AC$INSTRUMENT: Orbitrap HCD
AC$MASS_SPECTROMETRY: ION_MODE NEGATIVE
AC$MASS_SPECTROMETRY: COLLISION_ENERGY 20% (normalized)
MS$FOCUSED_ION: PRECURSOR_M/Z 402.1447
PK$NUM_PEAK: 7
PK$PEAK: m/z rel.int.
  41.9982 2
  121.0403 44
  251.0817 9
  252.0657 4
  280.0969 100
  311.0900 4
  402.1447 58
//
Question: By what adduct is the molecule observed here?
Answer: [M-H]-
Question: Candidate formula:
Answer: C23H21N3O4
Question: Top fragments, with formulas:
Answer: 311.0900 C16H13N3O4-, 280.0969 C17H14NO3-, 252.0657 C15H10NO3-, 251.0817 C15H11N2O2-, 121.0403 C6H5N2O-
Question: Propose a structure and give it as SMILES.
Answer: O=C(NC(Cc1ccccc1)C(=O)Nc1ccc2c(c1)OCCO2)c1cccnc1
